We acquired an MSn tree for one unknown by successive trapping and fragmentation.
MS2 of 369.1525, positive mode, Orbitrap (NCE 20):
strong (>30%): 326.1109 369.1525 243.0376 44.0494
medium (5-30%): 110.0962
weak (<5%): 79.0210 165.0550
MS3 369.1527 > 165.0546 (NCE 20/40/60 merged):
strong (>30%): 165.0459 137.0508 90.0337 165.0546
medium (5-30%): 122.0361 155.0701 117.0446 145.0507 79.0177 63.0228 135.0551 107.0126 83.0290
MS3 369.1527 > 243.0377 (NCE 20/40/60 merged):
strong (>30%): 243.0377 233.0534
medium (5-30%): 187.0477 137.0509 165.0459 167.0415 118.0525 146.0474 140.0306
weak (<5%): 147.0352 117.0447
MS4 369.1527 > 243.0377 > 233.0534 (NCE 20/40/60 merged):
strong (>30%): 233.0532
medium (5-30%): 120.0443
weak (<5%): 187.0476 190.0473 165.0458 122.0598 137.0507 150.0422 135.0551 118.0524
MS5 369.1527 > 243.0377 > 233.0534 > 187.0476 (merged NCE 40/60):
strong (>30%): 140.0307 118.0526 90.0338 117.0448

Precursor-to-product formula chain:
C17H20F3N4O2+ -(C7H14N2)-> C10H6F3N2O2+
adduct	[M+H]+
formula	C17H19F3N4O2
smiles	CN1CC=C(CNC(=O)c2ccc3c(c2)[nH]c(=O)n3CC(F)(F)F)CC1
